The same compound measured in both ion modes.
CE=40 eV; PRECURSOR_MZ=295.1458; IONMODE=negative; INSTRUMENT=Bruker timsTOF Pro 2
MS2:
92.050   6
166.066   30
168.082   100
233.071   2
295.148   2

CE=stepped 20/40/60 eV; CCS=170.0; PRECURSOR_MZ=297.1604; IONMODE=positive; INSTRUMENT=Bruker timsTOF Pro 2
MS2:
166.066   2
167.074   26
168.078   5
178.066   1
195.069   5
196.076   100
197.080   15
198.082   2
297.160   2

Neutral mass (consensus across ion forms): 296.1531 from 295.1458 as [M-H]-, 296.1531 from 297.1604 as [M+H]+
So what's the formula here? C18H20N2O2. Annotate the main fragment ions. from the [M-H]- precursor, 168.082 C12H10N-; 166.066 C12H8N-; 92.050 C6H6N-. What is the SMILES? O=C(NCC1CCCO1)c1ccccc1Nc1ccccc1.
